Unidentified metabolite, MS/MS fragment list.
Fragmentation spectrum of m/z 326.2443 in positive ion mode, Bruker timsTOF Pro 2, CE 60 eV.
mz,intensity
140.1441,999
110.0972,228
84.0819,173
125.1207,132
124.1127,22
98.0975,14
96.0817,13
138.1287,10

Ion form [M+H]+; neutral M computed as 326.2443 - 1.0073 = 325.2370.
Accurate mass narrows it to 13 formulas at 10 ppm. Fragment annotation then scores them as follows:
C10H31N9OS -0.6 ppm, 83%
C17H31N3O3 +1.5 ppm, 100%
C15H28FN7 -6.1 ppm, 100%
C17H31F4N -6.9 ppm, 83%
C13H27N9O +9.7 ppm, 100%
Fragment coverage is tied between C17H31N3O3 and C15H28FN7; the assignment is C17H31N3O3 (+1.5 ppm, RDBE 4).
Explaining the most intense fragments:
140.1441 C9H18N+, loss of C8H14N2O3
125.1207 C8H15N+, loss of C9H17N2O3
110.0972 C7H12N+, loss of C10H20N2O3
84.0819 C5H10N+, loss of C12H22N2O3; tetrahydropyridinium (piperidine type)
Substructure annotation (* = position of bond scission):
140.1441 *C(C(C)C)N1CCCCC1
84.0819 *N1CCCCC1
Conclusion: methyl 4-[3-methyl-2-(piperidin-1-yl)butanoyl]-1,4-diazepane-1-carboxylate, C17H31N3O3, COC(=O)N1CCCN(C(=O)C(C(C)C)N2CCCCC2)CC1.
